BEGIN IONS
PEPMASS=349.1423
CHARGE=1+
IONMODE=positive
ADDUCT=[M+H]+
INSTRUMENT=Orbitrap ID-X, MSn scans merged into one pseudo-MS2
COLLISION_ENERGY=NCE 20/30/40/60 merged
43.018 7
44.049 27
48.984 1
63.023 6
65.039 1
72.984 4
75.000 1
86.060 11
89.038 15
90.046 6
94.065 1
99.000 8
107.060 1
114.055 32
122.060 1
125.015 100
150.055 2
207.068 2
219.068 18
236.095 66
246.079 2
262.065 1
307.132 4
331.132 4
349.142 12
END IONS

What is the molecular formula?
C17H21ClN4O2
Identify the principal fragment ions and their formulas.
236.095 C12H15ClN3+, 219.068 C12H12ClN2+, 125.015 C7H6Cl+, 114.055 C5H8NO2+, 89.038 C7H5+, 86.060 C4H8NO+, 44.049 C2H6N+, 43.018 C2H3O+
Identify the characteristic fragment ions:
125.015 = chlorobenzyl
Top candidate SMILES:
CC(=O)N(C)CC(=O)NCCc1cn(Cc2ccc(Cl)cc2)cn1
